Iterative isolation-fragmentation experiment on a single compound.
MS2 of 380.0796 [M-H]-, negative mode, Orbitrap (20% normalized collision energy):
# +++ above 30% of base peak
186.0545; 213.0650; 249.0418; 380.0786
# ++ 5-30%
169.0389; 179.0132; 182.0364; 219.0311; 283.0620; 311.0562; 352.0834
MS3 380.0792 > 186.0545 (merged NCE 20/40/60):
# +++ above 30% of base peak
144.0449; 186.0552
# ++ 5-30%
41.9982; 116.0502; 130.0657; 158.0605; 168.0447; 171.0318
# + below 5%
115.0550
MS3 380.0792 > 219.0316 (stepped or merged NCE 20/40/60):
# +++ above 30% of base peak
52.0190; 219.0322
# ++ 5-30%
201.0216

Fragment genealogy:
C20H15ClN3O3- -(C9H7NO2)-> C11H8ClN2O-
FORMULA: C20H16ClN3O3
SMILES: CC(=O)C1=NN(c2cccc(Cl)c2C)C2C(=O)N(c3ccccc3)C(=O)C12
